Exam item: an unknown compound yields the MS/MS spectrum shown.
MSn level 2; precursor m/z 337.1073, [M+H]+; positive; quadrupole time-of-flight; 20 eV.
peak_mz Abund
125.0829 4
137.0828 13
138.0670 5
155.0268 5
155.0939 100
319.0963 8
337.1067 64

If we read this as [M+H]+, the neutral should be 337.1073 - 1.0073 = 336.1000 Da.
Formula: C15H17ClN4O3, +3.3 ppm, RDBE 9 (one of 93 candidates at 10 ppm).
Identify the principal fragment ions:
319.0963 C15H16ClN4O2+, loss of water (H2O)
155.0939 C6H11N4O+, loss of C9H7ClO2
155.0268 C8H8ClO+, loss of C7H10N4O2
138.0670 C6H8N3O+, loss of C9H10ClNO2
137.0828 C6H9N4+, loss of C9H9ClO3
For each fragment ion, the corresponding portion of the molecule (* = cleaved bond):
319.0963 *CCC(NC(=O)Cc1ccc(Cl)c(OC)c1)C(*)c1ncn[nH]1
155.0939 *NC1CCOC1c1ncn[nH]1
155.0268 *Cc1ccc(Cl)c(OC)c1
138.0670 *C1CCOC1c1ncn[nH]1
The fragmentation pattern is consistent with COc1cc(CC(=O)NC2CCOC2c2ncn[nH]2)ccc1Cl, formula C15H17ClN4O3.
